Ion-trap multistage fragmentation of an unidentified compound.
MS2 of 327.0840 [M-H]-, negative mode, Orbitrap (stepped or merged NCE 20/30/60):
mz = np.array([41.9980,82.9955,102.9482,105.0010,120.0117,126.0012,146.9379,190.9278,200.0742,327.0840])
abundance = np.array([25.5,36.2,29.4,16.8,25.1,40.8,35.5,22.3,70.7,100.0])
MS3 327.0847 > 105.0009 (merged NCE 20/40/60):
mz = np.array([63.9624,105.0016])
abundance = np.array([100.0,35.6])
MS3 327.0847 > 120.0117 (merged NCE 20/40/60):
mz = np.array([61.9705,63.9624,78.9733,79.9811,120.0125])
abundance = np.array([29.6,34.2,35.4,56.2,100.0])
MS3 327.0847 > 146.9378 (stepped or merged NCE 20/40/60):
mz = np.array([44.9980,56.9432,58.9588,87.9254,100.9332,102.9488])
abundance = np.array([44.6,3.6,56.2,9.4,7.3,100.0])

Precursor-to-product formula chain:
C14H19N2O3S2- -(C11H14N2OS)-> C3H5O2S-
C14H19N2O3S2- -(C11H13NOS)-> C3H6NO2S-
Formula: C14H20N2O3S2
Smiles: O=C(NCC1CCN(S(=O)(=O)C2CC2)CC1)c1ccsc1
